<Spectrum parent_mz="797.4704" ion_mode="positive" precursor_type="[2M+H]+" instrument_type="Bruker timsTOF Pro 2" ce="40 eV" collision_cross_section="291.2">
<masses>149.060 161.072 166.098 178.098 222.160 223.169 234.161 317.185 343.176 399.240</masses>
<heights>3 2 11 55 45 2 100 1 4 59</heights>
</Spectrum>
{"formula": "C22H30N4O3", "fragments": "399.240 C22H31N4O3+; 234.161 C13H20N3O+; 178.098 C9H12N3O+", "smiles": "COCc1ccc(C(=O)NCC2CC(=O)N(C(C)(C)C)C2c2cnn(C)c2)cc1"}
